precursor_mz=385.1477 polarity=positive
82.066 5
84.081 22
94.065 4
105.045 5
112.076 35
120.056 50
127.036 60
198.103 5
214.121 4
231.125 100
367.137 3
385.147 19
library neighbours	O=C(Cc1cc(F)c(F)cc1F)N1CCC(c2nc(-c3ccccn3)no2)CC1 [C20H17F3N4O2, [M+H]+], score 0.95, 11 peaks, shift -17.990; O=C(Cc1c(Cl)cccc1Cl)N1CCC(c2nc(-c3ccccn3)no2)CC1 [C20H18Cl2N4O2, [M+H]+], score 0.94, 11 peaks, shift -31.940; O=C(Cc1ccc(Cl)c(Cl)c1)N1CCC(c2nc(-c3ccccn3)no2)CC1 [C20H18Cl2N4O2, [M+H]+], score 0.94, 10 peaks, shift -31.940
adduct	[M+H]+
neutral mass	384.1398
formula	C20H18F2N4O2
precursor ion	C20H19F2N4O2+
smiles	O=C(Cc1cc(F)ccc1F)N1CCC(c2nc(-c3ccccn3)no2)CC1
instrument	Bruker timsTOF Pro 2
collision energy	40 eV
ccs	173.7
